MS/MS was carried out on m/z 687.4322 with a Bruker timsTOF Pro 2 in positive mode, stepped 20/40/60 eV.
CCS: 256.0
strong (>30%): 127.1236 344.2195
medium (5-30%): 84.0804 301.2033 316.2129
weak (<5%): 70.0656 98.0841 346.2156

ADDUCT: [2M+H]+
FORMULA: C17H25N7O
GROUPS: amide; tertiary amine; benzene ring; piperazine
NAME: N-[4-methyl-3-(5-methyl-1H-1,2,3,4-tetrazol-1-yl)phenyl]-2-(4-methylpiperazin-1-yl)propanamide
SMILES: Cc1ccc(NC(=O)C(C)N2CCN(C)CC2)cc1-n1nnnc1C
